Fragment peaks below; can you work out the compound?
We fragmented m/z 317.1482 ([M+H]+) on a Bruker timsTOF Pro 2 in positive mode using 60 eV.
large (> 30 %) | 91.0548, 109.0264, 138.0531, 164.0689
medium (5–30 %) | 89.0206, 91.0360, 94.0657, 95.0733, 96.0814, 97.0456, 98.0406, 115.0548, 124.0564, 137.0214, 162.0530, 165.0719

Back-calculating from [M+H]+, 317.1482 - 1.0073 yields a neutral mass of 316.1409 Da.
Filtering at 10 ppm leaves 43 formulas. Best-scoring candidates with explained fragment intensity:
C10H17FN8O3 +0.5 ppm, 100%
C15H19F3N2O2 +3.4 ppm, 100%
C8H16F4N8O +8.2 ppm, 100%
Fragment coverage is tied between C15H19F3N2O2 and C10H17FN8O3; the assignment is C15H19F3N2O2 (+3.4 ppm, RDBE 6).
How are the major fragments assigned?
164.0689 C7H9F3N+, loss of C8H11NO2
162.0530 C7H7F3N+, loss of C8H13NO2
138.0531 C5H7F3N+, loss of C10H13NO2
137.0214 C5H4F3O+, loss of C10H16N2O
109.0264 C4H4F3+, loss of C11H16N2O2
91.0360 C4H5F2+, loss of C11H15FN2O2
89.0206 C4H3F2+, loss of C11H17FN2O2
Which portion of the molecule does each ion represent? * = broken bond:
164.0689 *CCN1CC(*)C(C(F)(F)F)C1
162.0530 *CCN1CC(*)C(C(F)(F)F)C1
138.0531 *C1CN(*)CC1C(F)(F)F
Note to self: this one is Cc1cccc(OCCN2CC(C(N)=O)C(C(F)(F)F)C2)c1, C15H19F3N2O2.
